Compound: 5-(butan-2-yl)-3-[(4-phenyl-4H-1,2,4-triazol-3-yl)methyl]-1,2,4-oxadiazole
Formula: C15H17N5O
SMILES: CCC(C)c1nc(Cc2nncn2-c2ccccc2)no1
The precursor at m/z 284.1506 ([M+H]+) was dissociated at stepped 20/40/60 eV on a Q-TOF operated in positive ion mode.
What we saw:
intense, > 30 % at m/z 284.1515 [C15H18N5O+].
moderate, 5–30 % at m/z 77.0392 [C6H5+] 104.0499 131.0608 146.0716 [C8H8N3+] 156.0561 [C9H6N3+] 158.0716 [C9H8N3+] 173.0826 183.0671 185.0825 200.0935 [C10H10N5+] 210.0779 [C11H8N5+] 266.1408 [C15H16N5+].
faint, ≤ 5 % at m/z 91.0548 102.0348 119.0609 [C7H7N2+] 129.0455 [C8H5N2+] 201.0870.
Collision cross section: 171.0
